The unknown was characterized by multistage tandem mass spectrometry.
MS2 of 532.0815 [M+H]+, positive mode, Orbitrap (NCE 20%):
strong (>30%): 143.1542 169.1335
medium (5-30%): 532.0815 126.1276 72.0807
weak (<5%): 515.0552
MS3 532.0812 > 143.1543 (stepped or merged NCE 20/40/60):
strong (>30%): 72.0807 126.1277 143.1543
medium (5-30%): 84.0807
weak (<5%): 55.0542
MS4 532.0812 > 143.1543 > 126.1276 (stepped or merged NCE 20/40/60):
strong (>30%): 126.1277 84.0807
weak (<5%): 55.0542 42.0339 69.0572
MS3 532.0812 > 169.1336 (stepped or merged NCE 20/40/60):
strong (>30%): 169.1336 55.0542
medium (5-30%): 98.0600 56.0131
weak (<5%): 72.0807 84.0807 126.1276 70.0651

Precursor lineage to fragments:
C20H25BrF2N5O3S+ -(C12H6BrF2N3O3S)-> C8H19N2+ -(H3N)-> C8H16N+
C20H25BrF2N5O3S+ -(C11H8BrF2N3O2S)-> C9H17N2O+
Formula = C20H24BrF2N5O3S
Smiles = NC(=O)c1c(OCc2c(F)cc(Br)cc2F)nsc1NC(=O)NCCCCN1CCCC1
